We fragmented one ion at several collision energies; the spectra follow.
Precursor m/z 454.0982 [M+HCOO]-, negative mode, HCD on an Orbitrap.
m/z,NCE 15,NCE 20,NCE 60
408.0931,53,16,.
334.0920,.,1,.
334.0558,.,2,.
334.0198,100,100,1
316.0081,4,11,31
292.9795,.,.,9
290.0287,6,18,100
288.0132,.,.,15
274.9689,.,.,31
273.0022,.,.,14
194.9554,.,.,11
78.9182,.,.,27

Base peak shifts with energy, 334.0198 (C14H13BrN3O2-) first, then 290.0287 (C13H13BrN3-) at the top of the ramp.
Suggest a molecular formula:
C18H24BrN3O3
Give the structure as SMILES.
O(C(=O)N1C2CCC(C2)C1C(=O)Nc1ccc(Br)cc1N)C(C)(C)C
